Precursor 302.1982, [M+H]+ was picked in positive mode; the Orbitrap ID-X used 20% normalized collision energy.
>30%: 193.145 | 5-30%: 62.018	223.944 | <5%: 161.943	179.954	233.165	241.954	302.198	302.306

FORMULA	C16H23N5O
SMILES	c1c(OCC2CCN(CCn3nccn3)CC2)ccnc1C
